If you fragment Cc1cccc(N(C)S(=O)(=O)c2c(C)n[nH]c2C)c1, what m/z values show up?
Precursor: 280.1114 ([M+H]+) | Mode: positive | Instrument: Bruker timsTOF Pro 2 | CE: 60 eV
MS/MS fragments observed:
65.039(64); 68.049(25); 77.039(83);
81.045(163); 91.054(370); 92.062(83);
93.070(73); 95.061(779); 96.068(679);
106.065(133); 107.073(155); 118.066(25);
120.081(1000)
CCS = 163.2
